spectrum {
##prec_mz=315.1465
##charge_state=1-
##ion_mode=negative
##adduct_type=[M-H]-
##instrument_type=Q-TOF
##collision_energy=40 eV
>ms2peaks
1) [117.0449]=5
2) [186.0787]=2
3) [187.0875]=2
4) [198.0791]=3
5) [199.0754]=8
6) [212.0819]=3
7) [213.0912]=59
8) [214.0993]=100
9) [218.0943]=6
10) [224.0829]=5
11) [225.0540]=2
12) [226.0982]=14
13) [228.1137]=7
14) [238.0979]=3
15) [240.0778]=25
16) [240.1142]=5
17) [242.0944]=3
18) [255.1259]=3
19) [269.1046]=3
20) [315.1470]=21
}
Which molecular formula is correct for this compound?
C16H20N4O3
Q: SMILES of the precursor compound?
CCc1cc(=O)[nH]c(-c2cccc(NC(=O)C(N)COC)c2)n1
